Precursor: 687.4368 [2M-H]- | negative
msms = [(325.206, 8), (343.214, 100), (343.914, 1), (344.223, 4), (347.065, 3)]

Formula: C19H28N4O2
Precursor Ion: C38H55N8O4-
Fragments: 343.214 C19H27N4O2-; 325.206 C19H25N4O-
Smiles: Cc1nnc(C2CC(O)C(CNCc3ccc(OC(C)C)cc3)C2)[nH]1
Instrument: Bruker timsTOF Pro 2
Collision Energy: 40 eV
